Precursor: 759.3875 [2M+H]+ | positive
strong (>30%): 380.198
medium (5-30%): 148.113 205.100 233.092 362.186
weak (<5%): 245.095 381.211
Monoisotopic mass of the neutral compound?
379.1896
Elemental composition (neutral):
C22H25N3O3
RDB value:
12
Putative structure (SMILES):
Cc1cc(C)c(N2CC(C(=O)Nc3cnc4c(c3)COCC4)CC2=O)c(C)c1
MS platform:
Bruker timsTOF Pro 2
Energy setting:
60 eV
Collision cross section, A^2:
277.4
